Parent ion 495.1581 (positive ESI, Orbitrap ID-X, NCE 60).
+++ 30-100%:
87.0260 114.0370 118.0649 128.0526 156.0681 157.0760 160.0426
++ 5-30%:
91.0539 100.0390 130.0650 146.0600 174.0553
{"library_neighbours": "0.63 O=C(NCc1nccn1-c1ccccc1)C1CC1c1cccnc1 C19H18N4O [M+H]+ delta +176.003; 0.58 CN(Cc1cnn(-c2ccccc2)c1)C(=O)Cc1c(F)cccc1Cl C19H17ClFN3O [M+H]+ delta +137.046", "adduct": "[M+H]+", "formula": "C26H26N2O6S", "precursor_ion": "C26H27N2O6S+", "fragments": "160.0426 C6H10NO2S+, 157.0760 C10H9N2+, 130.0650 C9H8N+, 128.0526 C6H10NS+, 118.0649 C8H8N+, 114.0370 C5H8NS+, 91.0539 C7H7+, 87.0260 C4H7S+", "diagnostic_ions": "91.0539 = benzyl/tropylium", "class": "Carboxylic acids and derivatives / Amino acids, peptides, and analogues", "groups": "carboxylic acid, ester, amide, lactam, thioether, benzene ring", "smiles": "CC1(C)SC2C(NC(=O)C(C(=O)Oc3ccc4c(c3)CCC4)c3ccccc3)C(=O)N2C1C(=O)O", "name": "Carindacillin"}
